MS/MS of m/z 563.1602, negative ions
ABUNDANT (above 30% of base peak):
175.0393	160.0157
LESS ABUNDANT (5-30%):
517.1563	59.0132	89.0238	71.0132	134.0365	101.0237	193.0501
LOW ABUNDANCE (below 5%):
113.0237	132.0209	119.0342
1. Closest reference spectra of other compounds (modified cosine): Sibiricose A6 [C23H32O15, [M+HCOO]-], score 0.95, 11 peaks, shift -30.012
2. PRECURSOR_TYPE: [M+HCOO]-
3. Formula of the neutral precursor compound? C22H30O14
4. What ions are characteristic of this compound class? 113.0237 = hexuronic-acid or hexose ring fragment; 59.0132 = acetate or sugar cross-ring ion
5. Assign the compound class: Hydroxycinnamic acids and derivatives
6. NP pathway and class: Shikimates and Phenylpropanoids / Phenylpropanoids (C6-C3) / Cinnamic acids and derivatives
7. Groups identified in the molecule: ester, phenol, alcohol, methoxy, glycoside, benzene ring
8. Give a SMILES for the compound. COc1cc(C=CC(=O)OC2C(O)C(CO)OC2(CO)OC2OC(CO)C(O)C(O)C2O)ccc1O
9. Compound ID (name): Sibiricose A5
10. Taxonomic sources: Polygala tenuifolia, Polygala sibirica, Polygala arillata
11. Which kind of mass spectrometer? Orbitrap ID-X
12. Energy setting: merged NCE 15/20/60
